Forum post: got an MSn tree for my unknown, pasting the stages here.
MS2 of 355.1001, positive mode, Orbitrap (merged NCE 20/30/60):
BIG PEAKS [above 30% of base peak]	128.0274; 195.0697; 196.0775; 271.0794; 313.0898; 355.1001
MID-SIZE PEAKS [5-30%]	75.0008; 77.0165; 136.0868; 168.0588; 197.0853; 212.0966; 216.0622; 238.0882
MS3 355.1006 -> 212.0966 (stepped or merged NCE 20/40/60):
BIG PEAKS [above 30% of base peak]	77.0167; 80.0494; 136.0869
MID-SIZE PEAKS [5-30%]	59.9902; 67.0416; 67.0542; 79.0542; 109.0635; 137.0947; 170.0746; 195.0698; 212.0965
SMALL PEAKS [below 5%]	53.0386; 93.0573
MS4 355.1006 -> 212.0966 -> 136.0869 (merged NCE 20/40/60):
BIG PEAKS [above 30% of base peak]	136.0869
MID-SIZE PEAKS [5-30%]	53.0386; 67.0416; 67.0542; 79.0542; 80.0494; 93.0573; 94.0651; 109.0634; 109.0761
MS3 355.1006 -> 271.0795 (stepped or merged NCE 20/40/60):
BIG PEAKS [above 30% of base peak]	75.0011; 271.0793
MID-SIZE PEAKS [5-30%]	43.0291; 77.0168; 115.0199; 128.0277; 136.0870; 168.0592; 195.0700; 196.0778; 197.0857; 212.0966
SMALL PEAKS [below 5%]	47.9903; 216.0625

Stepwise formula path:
C13H19N6O2S2+ -(C4H4O2)-> C9H15N6S2+
What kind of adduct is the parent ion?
[M+H]+
Elemental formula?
C13H18N6O2S2
Putative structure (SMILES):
CC(=O)Nc1nnc(CCCCCc2nnc(NC(C)=O)s2)s1
